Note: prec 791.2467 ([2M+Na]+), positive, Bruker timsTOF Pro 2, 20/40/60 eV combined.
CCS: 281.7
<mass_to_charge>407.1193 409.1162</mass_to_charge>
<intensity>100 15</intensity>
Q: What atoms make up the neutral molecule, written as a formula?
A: C16H24N4O3S2
